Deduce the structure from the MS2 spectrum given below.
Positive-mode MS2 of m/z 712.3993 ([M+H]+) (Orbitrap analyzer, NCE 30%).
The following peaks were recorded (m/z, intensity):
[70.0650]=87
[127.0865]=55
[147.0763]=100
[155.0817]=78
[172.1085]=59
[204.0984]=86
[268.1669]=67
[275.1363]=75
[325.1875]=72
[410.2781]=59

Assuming [M+H]+, what neutral mass results? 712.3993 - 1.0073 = 711.3920 Da.
Mass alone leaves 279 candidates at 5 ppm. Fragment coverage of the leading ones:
C37H51F2N7O5 +0.1 ppm, 100%
C33H56F3N3O10 +0.3 ppm, 100%
C31H53N9O10 +0.7 ppm, 100%
Tied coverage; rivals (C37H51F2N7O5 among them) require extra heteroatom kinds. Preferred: C31H53N9O10, +0.7 ppm, RDBE 10.
Interpreting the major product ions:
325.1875 C15H25N4O4+, loss of C16H29N5O6
268.1669 C13H22N3O3+, loss of C18H32N6O7
204.0984 C7H14N3O4+, loss of C24H40N6O6
172.1085 C7H14N3O2+, loss of C24H40N6O8
155.0817 C7H11N2O2+, loss of C24H43N7O8
147.0763 C5H11N2O3+, loss of C26H43N7O7
70.0650 C4H8N+, loss of C27H46N8O10; pyrrolinium (proline/pyrrolidine immonium)
Bond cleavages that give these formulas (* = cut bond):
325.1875 *C(=O)CNC(=O)C(CC(C)C)NC(=O)C1CCCN1C(=O)CN
268.1669 *C(=O)C(CC(C)C)NC(=O)C1CCCN1C(=O)CN
204.0984 *NCC(=O)NC(CCC(N)=O)C(=O)O
172.1085 *NC(=O)C1CCCN1C(=O)CN
Compound: Gplgiagq. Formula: C31H53N9O10. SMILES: CCC(C)C(NC(=O)CNC(=O)C(CC(C)C)NC(=O)C1CCCN1C(=O)CN)C(=O)NC(C)C(=O)NCC(=O)NC(CCC(N)=O)C(=O)O.
